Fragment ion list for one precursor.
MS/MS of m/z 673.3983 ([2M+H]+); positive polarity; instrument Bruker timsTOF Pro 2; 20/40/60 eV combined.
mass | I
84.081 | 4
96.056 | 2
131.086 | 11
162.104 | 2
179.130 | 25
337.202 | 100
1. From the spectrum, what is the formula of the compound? C20H24N4O
2. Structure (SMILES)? O=C(C1CCCc2ccccc21)N1CCC(Nc2cccnn2)CC1
